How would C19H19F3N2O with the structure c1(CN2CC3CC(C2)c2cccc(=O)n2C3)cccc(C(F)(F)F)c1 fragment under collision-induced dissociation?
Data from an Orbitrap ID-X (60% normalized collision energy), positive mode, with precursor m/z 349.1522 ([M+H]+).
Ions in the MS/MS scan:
s above 30% of base peak: 141.0510 [C8H7F2+], 159.0415 [C8H6F3+]
m 5-30%: 147.0678 [C9H9NO+], 202.0837 [C10H11F3N+]
w below 5%: 44.0495 [C2H6N+], 91.0542 [C7H7+], 146.0599 [C9H8NO+]
